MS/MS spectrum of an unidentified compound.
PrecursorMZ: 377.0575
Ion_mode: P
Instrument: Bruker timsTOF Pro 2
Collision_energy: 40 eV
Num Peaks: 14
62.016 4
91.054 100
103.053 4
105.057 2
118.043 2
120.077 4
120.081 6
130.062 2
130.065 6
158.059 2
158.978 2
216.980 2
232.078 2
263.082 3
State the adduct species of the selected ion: [M+H]+
Provide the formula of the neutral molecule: C17H14Cl2N4O2
Structure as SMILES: COc1cc(Cl)c(Cl)cc1NC(=O)c1cn(Cc2ccccc2)nn1
Exam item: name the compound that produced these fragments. 1-benzyl-N-(4,5-dichloro-2-methoxyphenyl)-1H-1,2,3-triazole-4-carboxamide
